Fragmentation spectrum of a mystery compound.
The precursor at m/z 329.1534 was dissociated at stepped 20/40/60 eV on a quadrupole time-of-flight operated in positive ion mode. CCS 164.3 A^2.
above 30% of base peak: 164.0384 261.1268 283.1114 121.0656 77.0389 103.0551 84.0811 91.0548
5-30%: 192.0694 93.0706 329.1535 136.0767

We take [M+H]+, so the intact neutral weighs 329.1534 - 1.0073 = 328.1461 Da.
Accurate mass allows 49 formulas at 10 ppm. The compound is C15H24N2O4S (+1.4 ppm, 5 rings plus double bonds).
So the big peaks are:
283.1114 C13H19N2O3S+, loss of ethanol (C2H6O)
261.1268 C11H21N2O3S+, loss of C4H4O
192.0694 C7H14NO3S+, loss of C8H11NO
164.0384 C5H10NO3S+, loss of C10H15NO
121.0656 C8H9O+, loss of C7H16N2O3S
103.0551 C8H7+, loss of C7H18N2O4S
91.0548 C7H7+, loss of C8H18N2O4S
84.0811 C5H10N+, loss of C10H15NO4S; tetrahydropyridinium (piperidine type)
77.0389 C6H5+, loss of C9H20N2O4S
Substructures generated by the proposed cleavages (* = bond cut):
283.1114 *C1CCCN(S(=O)(=O)N2CCCC2c2ccco2)C1
261.1268 *C1CCCN1S(=O)(=O)N1CCCC(OCC)C1
192.0694 *S(=O)(=O)N1CCCC(OCC)C1
164.0384 *OC1CCCN(S(*)(=O)=O)C1
Pretty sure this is CCOC1CCCN(S(=O)(=O)N2CCCC2c2ccco2)C1 - formula checks out as C15H24N2O4S.
